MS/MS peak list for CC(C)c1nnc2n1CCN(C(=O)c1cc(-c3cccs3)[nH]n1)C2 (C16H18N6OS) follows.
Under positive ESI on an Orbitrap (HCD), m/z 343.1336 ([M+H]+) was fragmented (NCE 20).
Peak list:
30-100%: 343.1327
5-30%: 157.1009 167.1290 185.0958 245.1170 259.0318
0-5%: 195.0218 213.0907 217.1222
